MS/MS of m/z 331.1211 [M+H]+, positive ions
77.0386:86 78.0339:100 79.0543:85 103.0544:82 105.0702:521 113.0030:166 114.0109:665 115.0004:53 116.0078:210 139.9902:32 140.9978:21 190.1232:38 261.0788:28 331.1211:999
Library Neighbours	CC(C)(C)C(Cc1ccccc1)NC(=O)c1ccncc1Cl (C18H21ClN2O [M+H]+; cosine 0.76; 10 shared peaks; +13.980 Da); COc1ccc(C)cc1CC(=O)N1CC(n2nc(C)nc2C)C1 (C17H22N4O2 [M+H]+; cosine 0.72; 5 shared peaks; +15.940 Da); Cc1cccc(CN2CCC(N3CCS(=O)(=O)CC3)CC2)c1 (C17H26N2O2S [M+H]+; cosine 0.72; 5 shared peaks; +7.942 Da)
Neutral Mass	330.1135
Formula	C18H19ClN2O2
Fragments	114.0109 C5H5ClN+; 105.0702 C8H9+; 79.0543 C6H7+; 78.0339 C5H4N+; 77.0386 C6H5+
Diagnostic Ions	77.0386 = phenyl
Smiles	O=C(c1ccncc1Cl)N(CCc1ccccc1)C1CCOC1
Instrument	Bruker timsTOF Pro 2
Collision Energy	20/40/60 eV combined
Ccs	174.3
